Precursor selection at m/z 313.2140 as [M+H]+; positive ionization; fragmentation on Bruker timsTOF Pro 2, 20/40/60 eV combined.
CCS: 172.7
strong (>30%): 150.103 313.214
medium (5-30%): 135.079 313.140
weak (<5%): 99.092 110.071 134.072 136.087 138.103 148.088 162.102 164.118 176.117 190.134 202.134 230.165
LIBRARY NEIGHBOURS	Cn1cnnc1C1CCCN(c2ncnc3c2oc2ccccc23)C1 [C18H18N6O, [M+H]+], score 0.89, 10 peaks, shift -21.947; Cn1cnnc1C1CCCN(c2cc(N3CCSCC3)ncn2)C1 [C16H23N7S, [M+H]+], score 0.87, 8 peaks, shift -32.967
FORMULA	C17H24N6
SMILES	Cc1nc2c(c(N3CCCC(c4nncn4C)C3)n1)CCCC2
NAME	2-methyl-4-[3-(4-methyl-4H-1,2,4-triazol-3-yl)piperidin-1-yl]-5,6,7,8-tetrahydroquinazoline
